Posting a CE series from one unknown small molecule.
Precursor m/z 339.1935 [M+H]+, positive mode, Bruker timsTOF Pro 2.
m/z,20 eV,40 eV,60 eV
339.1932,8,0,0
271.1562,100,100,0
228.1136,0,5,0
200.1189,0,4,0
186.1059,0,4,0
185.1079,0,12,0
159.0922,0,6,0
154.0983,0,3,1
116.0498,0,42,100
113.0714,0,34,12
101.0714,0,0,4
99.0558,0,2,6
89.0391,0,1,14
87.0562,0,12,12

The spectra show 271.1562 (C15H19N4O+) as the strongest signal at low energy, with 116.0498 (C8H6N+) taking its place at high energy.
formula: C18H22N6O
smiles: N#Cc1ccc(CN2CCN(C(=O)NCCn3ccnc3)CC2)cc1
